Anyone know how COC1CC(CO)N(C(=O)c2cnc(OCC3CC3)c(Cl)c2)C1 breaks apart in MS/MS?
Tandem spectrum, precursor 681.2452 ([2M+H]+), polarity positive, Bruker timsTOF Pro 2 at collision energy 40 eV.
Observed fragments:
341.127/999,
114.091/310,
210.034/139
CCS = 259.4
